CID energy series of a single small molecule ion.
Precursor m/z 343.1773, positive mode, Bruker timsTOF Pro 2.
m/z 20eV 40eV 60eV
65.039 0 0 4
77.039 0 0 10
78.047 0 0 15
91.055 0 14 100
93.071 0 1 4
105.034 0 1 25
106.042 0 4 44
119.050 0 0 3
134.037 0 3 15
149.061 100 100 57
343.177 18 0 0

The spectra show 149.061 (C9H9O2+) as the strongest signal at low energy, with 91.055 (C7H7+) taking its place at high energy.
- Which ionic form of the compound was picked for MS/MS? [M+H]+
- Product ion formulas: 149.061 C9H9O2+, 105.034 C7H5O+, 91.055 C7H7+, 78.047 C6H6+, 77.039 C6H5+
- Elemental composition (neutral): C18H22N4O3
- SMILES: COc1ccnc(N2CCN(C(=O)c3cc(C)ccc3OC)CC2)n1
